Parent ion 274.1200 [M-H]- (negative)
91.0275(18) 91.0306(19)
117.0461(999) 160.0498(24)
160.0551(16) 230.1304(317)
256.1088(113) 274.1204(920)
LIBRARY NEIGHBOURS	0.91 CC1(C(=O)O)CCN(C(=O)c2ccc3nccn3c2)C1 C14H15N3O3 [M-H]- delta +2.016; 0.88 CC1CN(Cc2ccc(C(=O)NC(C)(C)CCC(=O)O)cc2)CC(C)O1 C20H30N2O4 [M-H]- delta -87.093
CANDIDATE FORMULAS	C14H17N3O3 (+1.0 ppm), C10H21F3NO2P (+3.9 ppm), C9H18ClN7O (+4.1 ppm), C14H20ClF2N (+7.4 ppm), C12H14FN7 (-8.0 ppm); 17 CHNOPSFCl formulas within 10 ppm
FORMULA	C14H17N3O3
FRAGMENTS	256.1088 C14H14N3O2-; 230.1304 C13H16N3O-; 117.0461 C7H5N2-
GROUPS	carboxylic acid, amide, pyridine, imidazole
SMILES	c1cc2nccn2cc1C(=O)NC(C)(C)CCC(=O)O
INSTRUMENT	Bruker timsTOF Pro 2
COLLISION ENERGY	20/40/60 eV combined
CCS	165.8
